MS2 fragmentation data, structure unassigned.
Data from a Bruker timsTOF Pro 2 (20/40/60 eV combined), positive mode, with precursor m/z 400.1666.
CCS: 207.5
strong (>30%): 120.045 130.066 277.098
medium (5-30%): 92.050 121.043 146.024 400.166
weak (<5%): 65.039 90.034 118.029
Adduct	[M+H]+
Neutral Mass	399.1583
Precursor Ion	C24H22N3O3+
Fragments	277.098 C17H13N2O2+, 130.066 C9H8N+, 120.045 C7H6NO+
Diagnostic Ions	130.066 = indolylmethyl (quinolinium)
Formula	C24H21N3O3
Rdbe	16
Groups	amide, methoxy, benzene ring, indole
Smiles	c1cccc(NC(=O)c2ccc(NC(=O)Cc3c[nH]c4ccccc34)cc2)c1OC
Name	4-[2-(1H-indol-3-yl)acetamido]-N-(2-methoxyphenyl)benzamide
